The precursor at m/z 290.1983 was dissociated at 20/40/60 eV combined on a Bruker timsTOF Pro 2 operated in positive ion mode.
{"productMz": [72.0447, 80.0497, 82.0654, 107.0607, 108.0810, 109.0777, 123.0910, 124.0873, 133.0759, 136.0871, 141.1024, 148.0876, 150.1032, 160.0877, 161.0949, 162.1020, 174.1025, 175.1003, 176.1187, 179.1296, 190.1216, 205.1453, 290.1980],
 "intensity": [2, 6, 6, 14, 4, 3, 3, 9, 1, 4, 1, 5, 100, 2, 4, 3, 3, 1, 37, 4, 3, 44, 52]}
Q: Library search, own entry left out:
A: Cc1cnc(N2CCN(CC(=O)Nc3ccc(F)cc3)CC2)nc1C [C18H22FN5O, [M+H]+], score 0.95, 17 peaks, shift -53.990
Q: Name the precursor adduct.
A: [M+H]+
Q: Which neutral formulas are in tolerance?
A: C15H23N5O (+2.6 ppm), C14H28ClN3O (-3.7 ppm), C12H27N5OS (-9.0 ppm); 8 CHNOPSFCl formulas within 10 ppm
Q: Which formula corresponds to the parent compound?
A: C15H23N5O
Q: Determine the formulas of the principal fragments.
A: 205.1453 C11H17N4+; 176.1187 C10H14N3+; 150.1032 C8H12N3+; 124.0873 C6H10N3+; 107.0607 C6H7N2+
Q: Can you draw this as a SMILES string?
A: C=CCNC(=O)CN1CCN(c2ncc(C)c(C)n2)CC1
